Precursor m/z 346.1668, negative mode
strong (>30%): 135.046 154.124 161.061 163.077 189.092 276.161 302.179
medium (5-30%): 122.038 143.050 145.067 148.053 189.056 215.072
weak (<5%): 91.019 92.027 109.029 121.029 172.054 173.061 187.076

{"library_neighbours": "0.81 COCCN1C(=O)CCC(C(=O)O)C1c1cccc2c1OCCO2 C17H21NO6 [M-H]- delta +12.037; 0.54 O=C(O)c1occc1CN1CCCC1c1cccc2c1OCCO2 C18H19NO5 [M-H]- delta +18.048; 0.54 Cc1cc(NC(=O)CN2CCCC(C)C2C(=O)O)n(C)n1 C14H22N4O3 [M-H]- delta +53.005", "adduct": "[M-H]-", "formula": "C19H25NO5", "fragments": "302.179 C18H24NO3-, 276.161 C16H22NO3-, 163.077 C10H11O2-, 161.061 C10H9O2-, 154.124 C9H16NO-", "neutral_losses": "CO2 (carbon dioxide) to 302.179", "smiles": "CC(C)(C)CN1C(=O)CCC(C(=O)O)C1c1cccc2c1OCCO2", "instrument": "Bruker timsTOF Pro 2", "collision_energy": "40 eV", "ccs": "186.9"}
